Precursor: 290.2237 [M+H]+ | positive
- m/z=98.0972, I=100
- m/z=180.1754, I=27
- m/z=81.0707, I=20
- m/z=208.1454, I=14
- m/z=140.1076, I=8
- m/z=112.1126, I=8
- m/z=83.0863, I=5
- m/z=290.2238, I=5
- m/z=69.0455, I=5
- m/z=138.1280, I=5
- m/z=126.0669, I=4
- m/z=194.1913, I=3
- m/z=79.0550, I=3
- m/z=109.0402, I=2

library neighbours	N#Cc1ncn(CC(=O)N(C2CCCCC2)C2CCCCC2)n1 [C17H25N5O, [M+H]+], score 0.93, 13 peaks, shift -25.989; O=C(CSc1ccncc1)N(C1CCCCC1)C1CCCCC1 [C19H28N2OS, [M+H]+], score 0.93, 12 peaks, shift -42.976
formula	C17H27N3O
smiles	O=C(Cn1ccnc1)N(C1CCCCC1)C1CCCCC1
instrument	Bruker timsTOF Pro 2
collision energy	40 eV
ccs	180.9
